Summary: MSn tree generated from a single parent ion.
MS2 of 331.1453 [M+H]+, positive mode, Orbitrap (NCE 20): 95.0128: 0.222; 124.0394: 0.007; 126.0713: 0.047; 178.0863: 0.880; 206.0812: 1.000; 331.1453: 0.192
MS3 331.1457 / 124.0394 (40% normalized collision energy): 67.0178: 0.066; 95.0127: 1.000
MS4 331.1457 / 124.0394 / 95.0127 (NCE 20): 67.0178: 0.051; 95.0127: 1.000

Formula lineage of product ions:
C18H20FN2O3+, minus C12H14FNO gives C6H6NO2+, minus CH3N gives C5H3O2+
{"formula": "C18H19FN2O3", "smiles": "o1ccc(C(=O)N2CCC(C(=O)N(C)c3ccccc3F)CC2)c1"}
